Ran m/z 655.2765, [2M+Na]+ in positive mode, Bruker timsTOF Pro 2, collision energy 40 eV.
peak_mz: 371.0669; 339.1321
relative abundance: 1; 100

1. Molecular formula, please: C17H20N2O4
2. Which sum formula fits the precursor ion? C34H40N4NaO8+
3. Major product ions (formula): 339.1321 C17H20N2NaO4+
